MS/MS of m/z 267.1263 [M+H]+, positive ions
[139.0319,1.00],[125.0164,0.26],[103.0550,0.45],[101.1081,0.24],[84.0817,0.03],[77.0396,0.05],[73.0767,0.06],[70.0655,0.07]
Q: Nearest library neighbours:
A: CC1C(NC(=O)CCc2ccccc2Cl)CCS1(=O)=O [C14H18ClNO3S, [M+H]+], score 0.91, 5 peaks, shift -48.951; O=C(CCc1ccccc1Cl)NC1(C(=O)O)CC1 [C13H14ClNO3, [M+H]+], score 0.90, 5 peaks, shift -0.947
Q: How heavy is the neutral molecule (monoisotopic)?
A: 266.1186
Q: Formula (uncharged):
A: C14H19ClN2O
Q: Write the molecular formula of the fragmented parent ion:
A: C14H20ClN2O+
Q: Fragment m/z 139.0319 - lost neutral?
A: C6H12N2O
Q: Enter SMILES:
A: CN(C(=O)CCc1ccccc1Cl)C1CCNC1
Q: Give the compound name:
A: 3-(2-chlorophenyl)-N-methyl-N-(pyrrolidin-3-yl)propanamide
Q: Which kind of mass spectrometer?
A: Bruker timsTOF Pro 2
Q: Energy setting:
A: 40 eV
Q: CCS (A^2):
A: 160.0
